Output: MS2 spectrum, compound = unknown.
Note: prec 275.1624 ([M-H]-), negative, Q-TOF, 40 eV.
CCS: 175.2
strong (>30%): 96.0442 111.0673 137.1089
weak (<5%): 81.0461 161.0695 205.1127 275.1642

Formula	C13H20N6O
Smiles	Cc1nc(NC(=O)c2cnn(CC(C)C)c2C)n(C)n1
